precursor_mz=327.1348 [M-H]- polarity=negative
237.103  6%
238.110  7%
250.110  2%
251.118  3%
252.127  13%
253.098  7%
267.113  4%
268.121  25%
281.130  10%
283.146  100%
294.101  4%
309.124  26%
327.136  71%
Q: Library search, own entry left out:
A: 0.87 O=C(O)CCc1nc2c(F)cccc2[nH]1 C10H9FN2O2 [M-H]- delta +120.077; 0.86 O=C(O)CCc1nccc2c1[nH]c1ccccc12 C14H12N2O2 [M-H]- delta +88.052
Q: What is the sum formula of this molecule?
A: C18H20N2O4
Q: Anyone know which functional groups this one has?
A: carboxylic acid, methoxy, benzene ring, pyrimidine
Q: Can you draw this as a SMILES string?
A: COCc1cccc(C=Cc2nc(C)c(CCC(=O)O)c(=O)[nH]2)c1
Q: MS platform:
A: Bruker timsTOF Pro 2
Q: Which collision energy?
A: stepped 20/40/60 eV
Q: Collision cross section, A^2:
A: 203.9
